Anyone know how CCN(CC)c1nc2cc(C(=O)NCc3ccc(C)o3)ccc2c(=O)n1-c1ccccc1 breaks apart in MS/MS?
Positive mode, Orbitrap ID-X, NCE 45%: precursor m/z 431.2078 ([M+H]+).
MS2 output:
> 30 %: 95.049 / 264.076 / 309.134 / 321.134 / 358.118
5–30 %: 175.123 / 216.077 / 221.071 / 265.121 / 276.077 / 292.108 / 310.118 / 320.139 / 337.165 / 349.165 / 403.176 / 431.207
≤ 5 %: 120.081 / 247.050 / 263.105
